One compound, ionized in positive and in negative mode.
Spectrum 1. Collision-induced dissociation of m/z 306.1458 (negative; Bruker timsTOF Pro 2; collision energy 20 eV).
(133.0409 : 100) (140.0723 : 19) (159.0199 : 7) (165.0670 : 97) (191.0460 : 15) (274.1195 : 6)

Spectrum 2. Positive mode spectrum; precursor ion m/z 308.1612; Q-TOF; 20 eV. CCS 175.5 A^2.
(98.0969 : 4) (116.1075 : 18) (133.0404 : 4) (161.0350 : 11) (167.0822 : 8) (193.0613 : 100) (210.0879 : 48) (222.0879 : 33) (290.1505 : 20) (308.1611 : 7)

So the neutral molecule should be 307.1531 from 306.1458 as [M-H]-, 307.1539 from 308.1612 as [M+H]+.
Molecular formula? C15H21N3O4
For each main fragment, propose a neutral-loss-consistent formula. from the [M+H]+ precursor, 290.1505 C15H20N3O3+, 222.0879 C10H12N3O3+, 210.0879 C9H12N3O3+, 193.0613 C9H9N2O3+, 116.1075 C6H14NO+
Name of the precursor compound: methyl 2-[6-({[2-(1-hydroxycyclobutyl)ethyl]carbamoyl}amino)pyridin-2-yl]acetate
Q: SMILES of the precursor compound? COC(=O)Cc1cccc(NC(=O)NCCC2(O)CCC2)n1
